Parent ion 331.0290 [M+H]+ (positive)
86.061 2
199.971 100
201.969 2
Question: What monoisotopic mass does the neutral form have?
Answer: 330.0215
Question: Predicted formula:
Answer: C12H15BrN2O4
Question: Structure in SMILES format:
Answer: CCn1cc(Br)cc1C(=O)N1CCOCC1C(=O)O
Question: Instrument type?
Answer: Bruker timsTOF Pro 2
Question: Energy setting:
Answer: 20 eV
Question: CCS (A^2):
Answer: 164.3
